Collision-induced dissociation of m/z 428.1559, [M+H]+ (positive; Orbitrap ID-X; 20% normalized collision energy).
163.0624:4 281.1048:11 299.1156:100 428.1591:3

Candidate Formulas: C16H26FNO11 (-0.9 ppm), C20H21N5O6 (-1.3 ppm), C16H17F4N9O (-1.4 ppm), C14H30N5O4PS2 (+2.2 ppm), C16H28ClF5NO2P (+4.7 ppm); 89 CHNOPSFCl formulas within 5 ppm
Formula: C20H21N5O6
Class: Organic acids and derivatives > Carboxylic acids and derivatives > Amino acids, peptides, and analogues
Name: (2S)-2-[[4-[2-(4-hydroxy-2-imino-1,7-dihydropyrrolo[2,3-d]pyrimidin-5-yl)ethyl]benzoyl]amino]pentanedioic acid
Smiles: Nc1nc(=O)c2c(CCc3ccc(C(=O)NC(CCC(=O)O)C(=O)O)cc3)c[nH]c2[nH]1
